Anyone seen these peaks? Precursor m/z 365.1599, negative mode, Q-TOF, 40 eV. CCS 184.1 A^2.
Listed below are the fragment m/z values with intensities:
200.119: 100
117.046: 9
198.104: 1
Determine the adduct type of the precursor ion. [M-H]-
Formula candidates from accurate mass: C18H21F3N4O (+1.2 ppm), C16H26N6S2 (+3.1 ppm), C15H30N2O4S2 (+6.8 ppm), C14H26N2O9 (+9.1 ppm); 67 CHNOPSFCl formulas within 10 ppm
From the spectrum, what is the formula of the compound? C18H21F3N4O
Peak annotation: 200.119 C12H14N3-, 117.046 C7H5N2-
What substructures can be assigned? urea; benzene ring; piperidine; imidazole; trifluoromethyl
Structure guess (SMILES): O=C(NC1CC(C(F)(F)F)C1)N1CCCCC1c1nc2ccccc2[nH]1
